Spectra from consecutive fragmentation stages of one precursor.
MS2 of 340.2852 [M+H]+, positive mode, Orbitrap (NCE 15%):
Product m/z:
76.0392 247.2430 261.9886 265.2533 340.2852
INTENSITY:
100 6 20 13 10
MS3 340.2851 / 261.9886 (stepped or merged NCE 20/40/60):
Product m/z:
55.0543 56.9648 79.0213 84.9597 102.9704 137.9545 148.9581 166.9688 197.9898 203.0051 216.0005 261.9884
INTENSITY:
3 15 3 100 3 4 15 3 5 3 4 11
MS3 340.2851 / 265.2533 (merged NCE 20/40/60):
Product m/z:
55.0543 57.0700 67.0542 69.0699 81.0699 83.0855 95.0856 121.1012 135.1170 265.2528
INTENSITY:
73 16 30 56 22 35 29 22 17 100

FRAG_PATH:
C20H38NO3+, minus C2H5NO2 gives C18H33O+
Question: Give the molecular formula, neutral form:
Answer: C20H37NO3
Question: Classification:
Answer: Organic acids and derivatives > Carboxylic acids and derivatives > Amino acids, peptides, and analogues
Question: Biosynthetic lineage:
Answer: Fatty acids; Fatty amides; N-acyl amines
Question: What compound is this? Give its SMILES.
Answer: CCCCCCCCC=CCCCCCCCC(=O)NCC(=O)O
Question: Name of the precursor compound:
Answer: N-oleoylglycine
